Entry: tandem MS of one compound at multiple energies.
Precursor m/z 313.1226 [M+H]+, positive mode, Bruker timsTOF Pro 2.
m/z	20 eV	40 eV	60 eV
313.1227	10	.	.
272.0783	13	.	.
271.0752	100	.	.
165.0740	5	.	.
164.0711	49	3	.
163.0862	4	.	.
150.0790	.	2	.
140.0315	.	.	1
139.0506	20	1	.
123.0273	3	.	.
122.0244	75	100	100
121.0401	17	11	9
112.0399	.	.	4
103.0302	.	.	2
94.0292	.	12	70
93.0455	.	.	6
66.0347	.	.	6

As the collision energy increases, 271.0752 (C11H15N2O4S+) gives way to 122.0244 (C6H4NO2+) as the dominant ion.
1. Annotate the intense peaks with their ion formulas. 271.0752 C11H15N2O4S+; 164.0711 C9H10NO2+; 139.0506 C6H7N2O2+; 122.0244 C6H4NO2+; 121.0401 C6H5N2O+; 94.0292 C5H4NO+
2. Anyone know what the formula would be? C14H20N2O4S
3. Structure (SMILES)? c1(OC(C)C)ncccc1C(=O)NC1(C)CCS(=O)(=O)C1
